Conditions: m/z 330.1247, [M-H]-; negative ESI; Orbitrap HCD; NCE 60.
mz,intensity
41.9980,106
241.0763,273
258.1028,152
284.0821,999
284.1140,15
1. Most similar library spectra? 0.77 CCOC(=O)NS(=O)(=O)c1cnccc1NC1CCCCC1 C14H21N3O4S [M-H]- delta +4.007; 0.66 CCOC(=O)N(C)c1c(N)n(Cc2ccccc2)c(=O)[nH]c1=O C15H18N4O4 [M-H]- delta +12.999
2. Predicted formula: C20H17N3O2
3. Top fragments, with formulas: 284.0821 C18H10N3O-; 258.1028 C17H12N3-; 241.0763 C17H9N2-; 41.9980 CNO-
4. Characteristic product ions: 41.9980 = cyanate
5. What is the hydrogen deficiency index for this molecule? 14
6. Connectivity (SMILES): CCOC(=O)Nc1cccc(-c2nccc3c2[nH]c2ccccc23)c1
